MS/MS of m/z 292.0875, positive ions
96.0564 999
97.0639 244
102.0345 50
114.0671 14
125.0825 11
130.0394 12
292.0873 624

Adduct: [M+H]+
Best-fit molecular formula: C12H13N5O2S
Annotated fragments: 102.0345 C7H4N+, 96.0564 C4H6N3+
Structure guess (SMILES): O=S(=O)(c1cccc(C#N)c1)N(C)Cc1nc(C)n[nH]1
Name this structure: 3-cyano-N-methyl-N-[(3-methyl-1H-1,2,4-triazol-5-yl)methyl]benzene-1-sulfonamide
MS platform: Bruker timsTOF Pro 2
Energy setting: stepped 20/40/60 eV
